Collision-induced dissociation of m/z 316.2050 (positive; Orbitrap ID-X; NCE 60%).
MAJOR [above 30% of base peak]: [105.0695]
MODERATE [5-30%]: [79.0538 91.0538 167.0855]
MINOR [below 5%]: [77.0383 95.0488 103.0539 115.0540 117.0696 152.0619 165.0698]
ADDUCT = [M+H]+
NEUTRAL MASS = 315.1987
FORMULA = C23H25N
FRAGMENTS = 167.0855 C13H11+; 105.0695 C8H9+; 103.0539 C8H7+; 91.0538 C7H7+; 79.0538 C6H7+
DIAGNOSTIC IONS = 91.0538 = benzyl/tropylium
CLASS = Benzenoids > Benzene and substituted derivatives > Diphenylmethanes
SMILES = c1(C(CCNC(C)c2ccccc2)c2ccccc2)ccccc1
NAME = fendiline
